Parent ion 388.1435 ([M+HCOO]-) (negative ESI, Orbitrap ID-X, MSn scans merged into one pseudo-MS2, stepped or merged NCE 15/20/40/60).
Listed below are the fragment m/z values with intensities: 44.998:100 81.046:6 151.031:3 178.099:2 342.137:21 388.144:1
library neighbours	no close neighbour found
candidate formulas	C14H27F2NO2S2 (+0.5 ppm), C9H20ClF2N9O (+1.6 ppm), C15H23FN3O3P (-2.4 ppm), C17H18FN5O2 (+2.5 ppm), C13H23F2NO7 (+3.0 ppm); 26 CHNOPSFCl formulas within 5 ppm
formula	C17H18FN5O2
smiles	Cn1cc(C(=O)NC2CCN(c3nc4c(F)cccc4o3)CC2)cn1
